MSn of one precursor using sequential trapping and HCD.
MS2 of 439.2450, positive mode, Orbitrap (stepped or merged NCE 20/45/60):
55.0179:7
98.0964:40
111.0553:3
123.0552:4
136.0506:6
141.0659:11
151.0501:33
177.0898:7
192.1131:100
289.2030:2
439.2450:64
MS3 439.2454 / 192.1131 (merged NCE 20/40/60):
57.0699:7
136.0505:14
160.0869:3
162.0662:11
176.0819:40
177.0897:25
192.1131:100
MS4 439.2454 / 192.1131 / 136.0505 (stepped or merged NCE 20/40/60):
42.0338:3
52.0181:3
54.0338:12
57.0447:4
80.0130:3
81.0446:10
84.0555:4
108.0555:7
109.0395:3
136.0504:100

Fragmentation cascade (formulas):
C23H31N6O3+, minus C13H17N3O2 gives C10H14N3O+, minus C4H8 gives C6H6N3O+
- Adduct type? [M+H]+
- What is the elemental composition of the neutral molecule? C23H30N6O3
- Structure, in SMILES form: Cc1cc(=O)n(CC(=O)N2CCC(COc3ccc4nc(C(C)(C)C)cn4n3)CC2)cn1
